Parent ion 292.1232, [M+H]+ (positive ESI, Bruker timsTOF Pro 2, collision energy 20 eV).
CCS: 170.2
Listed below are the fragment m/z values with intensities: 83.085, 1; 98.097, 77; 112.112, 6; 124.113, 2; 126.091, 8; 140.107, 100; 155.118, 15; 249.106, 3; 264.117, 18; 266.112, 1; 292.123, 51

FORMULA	C13H17N5OS
GROUPS	amide; thiophene
SMILES	O=C(Cn1nnc(-c2cccs2)n1)N1CCCCCC1
